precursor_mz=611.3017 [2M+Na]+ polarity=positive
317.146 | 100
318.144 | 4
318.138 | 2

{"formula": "C13H21F3N2O2", "precursor_ion": "C26H42F6N4NaO4+", "instrument": "Bruker timsTOF Pro 2", "collision_energy": "40 eV", "ccs": "242.6"}
